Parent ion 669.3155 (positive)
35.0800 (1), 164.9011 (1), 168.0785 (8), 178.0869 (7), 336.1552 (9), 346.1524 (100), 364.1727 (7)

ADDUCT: [2M+Na]+
FORMULA: C19H21N3O2
FRAGMENTS: 346.1524 C19H21N3NaO2+, 168.0785 C10H11NNa+
GROUPS: amide, lactam, benzene ring, pyridine
SMILES: CN1CC(C(=O)N(C)C(c2ccccc2)c2ccccn2)CC1=O
INSTRUMENT: Bruker timsTOF Pro 2
COLLISION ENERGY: 60 eV
CCS: 258.0
